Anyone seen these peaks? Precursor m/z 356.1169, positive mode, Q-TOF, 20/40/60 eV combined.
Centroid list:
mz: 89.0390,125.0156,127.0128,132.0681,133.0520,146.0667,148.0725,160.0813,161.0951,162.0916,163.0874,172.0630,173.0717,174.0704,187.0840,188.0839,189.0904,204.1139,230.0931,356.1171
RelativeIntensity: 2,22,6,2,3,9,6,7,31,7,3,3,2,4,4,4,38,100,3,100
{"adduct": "[M+H]+", "formula": "C19H18ClN3O2", "groups": "amide, methoxy, benzene ring, pyrazole, aryl chloride", "smiles": "COc1cccc(-c2cc(NC(=O)Cc3ccc(Cl)cc3)n(C)n2)c1"}
